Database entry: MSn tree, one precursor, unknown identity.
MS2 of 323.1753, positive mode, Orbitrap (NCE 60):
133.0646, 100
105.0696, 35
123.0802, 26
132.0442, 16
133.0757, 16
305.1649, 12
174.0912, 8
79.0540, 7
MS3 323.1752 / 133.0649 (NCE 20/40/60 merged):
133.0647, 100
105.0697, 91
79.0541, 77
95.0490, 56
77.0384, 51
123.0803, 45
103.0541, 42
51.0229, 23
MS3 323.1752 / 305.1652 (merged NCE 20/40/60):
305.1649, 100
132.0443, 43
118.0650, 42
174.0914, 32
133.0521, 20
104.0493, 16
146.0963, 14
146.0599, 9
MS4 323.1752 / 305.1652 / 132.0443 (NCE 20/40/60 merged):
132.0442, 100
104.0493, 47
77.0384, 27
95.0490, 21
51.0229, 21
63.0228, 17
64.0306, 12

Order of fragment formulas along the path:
C20H23N2O2+, minus C11H14N2O gives C9H9O+
C20H23N2O2+, minus H2O gives C20H21N2O+, minus C12H15N gives C8H6NO+
- Precursor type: [M+H]+
- What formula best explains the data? C20H22N2O2
- Resolved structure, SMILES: Cc1cc(C)cc(C(=O)Nc2cccc(N3CCCCC3=O)c2)c1
